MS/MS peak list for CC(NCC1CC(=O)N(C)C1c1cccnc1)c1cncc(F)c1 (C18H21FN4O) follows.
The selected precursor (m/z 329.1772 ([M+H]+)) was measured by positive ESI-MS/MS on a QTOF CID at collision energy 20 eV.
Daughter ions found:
strong (>30%): 124.057 [C7H7FN+] 206.130 [C11H16N3O+] 329.178 [C18H22FN4O+]
medium (5-30%): 126.072 [C7H9FN+] 175.088 [C10H11N2O+] 177.103 [C10H13N2O+]
weak (<5%): 146.061 [C9H8NO+] 151.068 [C8H8FN2+] 191.119 [C11H15N2O+] 248.120 [C13H15FN3O+]
CCS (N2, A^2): 177.5
